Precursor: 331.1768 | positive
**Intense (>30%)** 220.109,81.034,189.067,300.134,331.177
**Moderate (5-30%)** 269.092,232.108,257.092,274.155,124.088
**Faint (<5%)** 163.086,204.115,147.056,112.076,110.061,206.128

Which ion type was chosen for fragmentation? [M+H]+. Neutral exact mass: 330.1692. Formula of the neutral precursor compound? C17H22N4O3. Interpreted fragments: 300.134 C16H18N3O3+, 269.092 C15H13N2O3+, 220.109 C11H14N3O2+, 189.067 C10H9N2O2+, 81.034 C5H5O+. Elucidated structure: CN(Cc1ccco1)C(=O)C1CCC(=O)N(C)C1c1ccnn1C. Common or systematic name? (2S,3S)-N-[(furan-2-yl)methyl]-N,1-dimethyl-2-(1-methyl-1H-pyrazol-5-yl)-6-oxopiperidine-3-carboxamide. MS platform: Bruker timsTOF Pro 2. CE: 20 eV. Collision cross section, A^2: 175.8.
